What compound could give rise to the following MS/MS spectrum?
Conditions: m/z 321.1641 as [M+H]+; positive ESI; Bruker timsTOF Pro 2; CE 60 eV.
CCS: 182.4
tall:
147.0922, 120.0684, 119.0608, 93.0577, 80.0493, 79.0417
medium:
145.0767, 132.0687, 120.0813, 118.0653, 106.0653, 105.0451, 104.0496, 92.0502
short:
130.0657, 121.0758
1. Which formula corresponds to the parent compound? C17H24N2O2S
2. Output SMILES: c1(C2CCCN2S(=O)(=O)CC23CCC(CC2)C3)ccncc1
